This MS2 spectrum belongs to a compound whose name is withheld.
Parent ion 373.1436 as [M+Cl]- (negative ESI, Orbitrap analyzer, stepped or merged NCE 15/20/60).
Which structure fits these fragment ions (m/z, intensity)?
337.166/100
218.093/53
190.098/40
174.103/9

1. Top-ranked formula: C19H22N4O2
2. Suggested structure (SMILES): Cc1ccc(N2CC(C(=O)Nc3c4c(nn3C)CCC4)CC2=O)cc1
